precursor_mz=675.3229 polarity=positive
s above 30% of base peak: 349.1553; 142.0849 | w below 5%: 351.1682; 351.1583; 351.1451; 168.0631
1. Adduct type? [2M+Na]+
2. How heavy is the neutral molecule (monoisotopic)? 326.1664
3. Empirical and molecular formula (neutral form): C16H26N2O3S
4. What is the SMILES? O(C)CC(O)CN(C)C(=O)NC(c1cccs1)C1CCCC1
5. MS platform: Bruker timsTOF Pro 2
6. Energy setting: 60 eV
7. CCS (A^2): 253.7
